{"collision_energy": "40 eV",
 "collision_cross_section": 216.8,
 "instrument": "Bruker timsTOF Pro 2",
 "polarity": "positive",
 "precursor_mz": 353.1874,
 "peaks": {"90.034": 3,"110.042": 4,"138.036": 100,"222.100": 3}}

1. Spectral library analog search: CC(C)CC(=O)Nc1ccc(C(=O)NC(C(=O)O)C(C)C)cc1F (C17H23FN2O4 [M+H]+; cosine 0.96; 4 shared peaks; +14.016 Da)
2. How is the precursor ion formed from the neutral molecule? [M+H]+
3. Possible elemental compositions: C18H31ClF2S (-0.5 ppm), C18H25FN2O4 (+0.8 ppm), C14H24N8OS (+2.1 ppm); 45 CHNOPSFCl formulas within 10 ppm
4. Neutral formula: C18H25FN2O4
5. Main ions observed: 138.036 C7H5FNO+; 110.042 C6H5FN+
6. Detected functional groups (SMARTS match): carboxylic acid; amide; benzene ring; aryl fluoride
7. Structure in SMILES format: c1cc(NC(=O)CC(C)C)c(F)cc1C(=O)NC(CC(C)C)C(=O)O
